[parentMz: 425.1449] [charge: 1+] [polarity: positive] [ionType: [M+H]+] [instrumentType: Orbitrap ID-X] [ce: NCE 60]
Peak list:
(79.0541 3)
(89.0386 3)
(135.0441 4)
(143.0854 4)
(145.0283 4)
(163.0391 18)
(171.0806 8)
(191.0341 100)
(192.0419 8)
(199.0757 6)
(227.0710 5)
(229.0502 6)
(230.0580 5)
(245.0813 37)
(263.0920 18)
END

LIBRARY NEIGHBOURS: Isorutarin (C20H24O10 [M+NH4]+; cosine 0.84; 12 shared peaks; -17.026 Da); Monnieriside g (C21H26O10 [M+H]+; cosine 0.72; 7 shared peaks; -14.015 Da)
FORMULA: C20H24O10
FRAGMENTS: 263.0920 C14H15O5+, 245.0813 C14H13O4+, 191.0341 C10H7O4+
NEUTRAL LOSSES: C6H10O5 (an anhydrohexose) to 263.0920, C6H12O6 (a hexose) to 245.0813
CLASS: Phenylpropanoids and polyketides > Coumarins and derivatives > Coumarin glycosides
NP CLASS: Shikimates and Phenylpropanoids > Coumarins > Furocoumarins
NAME: Rutarin
SMILES: CC(C)(O)C1Cc2cc3ccc(=O)oc3c(OC3OC(CO)C(O)C(O)C3O)c2O1
REPORTED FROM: Atalantia racemosa
